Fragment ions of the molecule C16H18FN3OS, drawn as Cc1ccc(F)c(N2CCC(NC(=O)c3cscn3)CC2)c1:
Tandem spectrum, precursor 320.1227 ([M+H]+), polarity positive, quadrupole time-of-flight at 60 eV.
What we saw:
abundant, > 30 %: 138.072, 136.056, 111.985, 109.045, 91.054 | less abundant, 5–30 %: 192.119, 176.087, 164.087, 150.072, 148.057, 135.048, 123.061, 116.050
CCS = 171.5
